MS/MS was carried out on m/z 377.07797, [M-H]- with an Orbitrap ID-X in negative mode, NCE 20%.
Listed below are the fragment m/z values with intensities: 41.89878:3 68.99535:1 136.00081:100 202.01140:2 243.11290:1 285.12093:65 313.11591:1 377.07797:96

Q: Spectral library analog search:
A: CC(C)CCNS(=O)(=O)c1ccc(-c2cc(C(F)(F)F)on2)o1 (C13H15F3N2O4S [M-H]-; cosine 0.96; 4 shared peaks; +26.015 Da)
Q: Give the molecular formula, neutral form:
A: C15H17F3N2O4S
Q: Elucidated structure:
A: FC(F)(F)c1cc(-c2ccc(S(=O)(=O)NC3CCCCCC3)o2)no1
Q: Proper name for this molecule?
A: N-CYCLOHEPTYL-5-[5-(TRIFLUOROMETHYL)-1,2-OXAZOL-3-YL]FURAN-2-SULFONAMIDE
